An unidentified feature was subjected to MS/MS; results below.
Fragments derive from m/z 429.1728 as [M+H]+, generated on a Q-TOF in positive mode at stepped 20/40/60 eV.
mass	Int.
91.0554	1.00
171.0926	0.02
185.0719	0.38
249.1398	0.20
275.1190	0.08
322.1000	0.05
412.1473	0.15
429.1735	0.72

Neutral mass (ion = [M+H]+): 429.1728 - 1.0073 = 428.1655 Da.
Accurate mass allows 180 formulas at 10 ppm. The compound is C25H21FN4O2 (+1.6 ppm, 17 rings plus double bonds).
Working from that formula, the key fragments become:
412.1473 C25H19FN3O2+, loss of ammonia (H3N)
322.1000 C18H13FN3O2+, loss of C7H9N
Q: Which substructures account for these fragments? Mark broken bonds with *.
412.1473 *C(=O)c1cc(NC(=O)c2cn(Cc3ccccc3)nc2-c2ccc(C)cc2)ccc1F
The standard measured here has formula C25H21FN4O2 and structure Cc1ccc(-c2nn(Cc3ccccc3)cc2C(=O)Nc2ccc(F)c(C(N)=O)c2)cc1.
